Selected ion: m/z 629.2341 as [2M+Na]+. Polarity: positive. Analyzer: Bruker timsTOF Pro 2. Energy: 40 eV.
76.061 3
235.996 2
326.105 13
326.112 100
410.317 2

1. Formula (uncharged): C15H17N3O4
2. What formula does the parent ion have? C30H34N6NaO8+
3. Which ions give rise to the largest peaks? 326.112 C15H17N3NaO4+
4. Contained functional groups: amide, benzene ring, piperidine
5. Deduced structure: CNC(=O)C1CCCCN1C(=O)c1ccc2oc(=O)[nH]c2c1
